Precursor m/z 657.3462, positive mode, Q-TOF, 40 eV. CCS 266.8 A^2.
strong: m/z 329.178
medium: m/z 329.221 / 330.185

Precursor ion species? [2M+H]+. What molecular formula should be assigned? C18H21FN4O.
